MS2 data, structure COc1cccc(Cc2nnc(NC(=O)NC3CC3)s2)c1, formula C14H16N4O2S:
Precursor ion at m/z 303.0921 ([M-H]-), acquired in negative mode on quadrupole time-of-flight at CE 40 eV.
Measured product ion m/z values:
strong (>30%): 72.9869 162.0007 163.0080 [C6H3N4S-]
medium (5-30%): 220.0543 [C10H10N3OS-]
weak (<5%): 106.0434 157.0395
Collision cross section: 180.1
